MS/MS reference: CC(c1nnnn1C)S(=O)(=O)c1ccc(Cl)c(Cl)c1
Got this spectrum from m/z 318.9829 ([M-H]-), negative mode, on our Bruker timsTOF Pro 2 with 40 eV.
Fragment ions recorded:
	(144.9622 1.000) <C6H3Cl2->
	(160.9570 0.152)
	(162.0011 0.039)
	(208.9223 0.285) <C6H3Cl2O2S->
	(261.9512 0.065)
Ion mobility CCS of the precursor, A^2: 163.1
